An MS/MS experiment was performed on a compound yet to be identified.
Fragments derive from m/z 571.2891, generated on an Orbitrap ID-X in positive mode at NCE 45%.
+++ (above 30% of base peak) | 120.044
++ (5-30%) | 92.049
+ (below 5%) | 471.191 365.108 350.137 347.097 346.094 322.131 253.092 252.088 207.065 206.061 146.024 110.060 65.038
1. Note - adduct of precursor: [M+H]+
2. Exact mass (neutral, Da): 570.2815
3. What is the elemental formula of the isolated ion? C29H35N10O3+
4. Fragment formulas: 146.024 C8H4NO2+, 120.044 C7H6NO+, 92.049 C6H6N+
5. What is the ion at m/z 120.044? C7H6NO+
6. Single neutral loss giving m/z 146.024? C21H31N9O
7. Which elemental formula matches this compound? C29H34N10O3
8. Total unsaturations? 18
9. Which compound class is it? N-phenylureas
10. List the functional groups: amide; tertiary amine; aniline nitrogen; urea; benzene ring; piperazine; morpholine
11. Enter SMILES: CCn1nnc2c(N3CCOCC3)nc(-c3ccc(NC(=O)Nc4ccc(C(=O)N5CCN(C)CC5)cc4)cc3)nc21
